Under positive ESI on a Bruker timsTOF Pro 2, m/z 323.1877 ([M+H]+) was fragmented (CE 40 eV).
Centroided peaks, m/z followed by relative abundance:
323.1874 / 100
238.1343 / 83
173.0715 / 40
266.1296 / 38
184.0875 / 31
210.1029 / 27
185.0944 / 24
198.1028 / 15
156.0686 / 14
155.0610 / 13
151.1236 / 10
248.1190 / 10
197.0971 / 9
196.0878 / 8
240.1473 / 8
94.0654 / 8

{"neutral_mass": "322.1794", "formula": "C19H22N4O", "groups": "amide; benzene ring; piperidine; pyrimidine", "smiles": "O=C(NC1CC1)C1CCCN(c2ccnc(-c3ccccc3)n2)C1"}
